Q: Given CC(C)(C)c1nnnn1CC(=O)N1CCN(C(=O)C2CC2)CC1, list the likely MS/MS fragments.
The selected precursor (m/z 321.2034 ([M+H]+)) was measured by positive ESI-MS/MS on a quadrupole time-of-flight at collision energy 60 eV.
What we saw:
High, above 30% of base peak: 111.093 [C6H11N2+] 113.071 [C5H9N2O+] 85.077 [C4H9N2+] 99.092 [C5H11N2+]
Mid, 5-30%: 83.061 [C4H7N2+] 138.092 [C8H12NO+] 69.034 [C4H5O+] 86.084 [C4H10N2+] 87.093 [C4H11N2+] 68.051 [C4H6N+] 111.080 [C7H11O+] 82.065 [C5H8N+] 97.077 [C5H9N2+] 84.069 [C4H8N2+] 71.061 70.066 [C4H8N+] 112.076 [C6H10NO+] 95.061 [C5H7N2+] 110.060 [C6H8NO+] 96.068 [C5H8N2+]
Collision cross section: 175.5
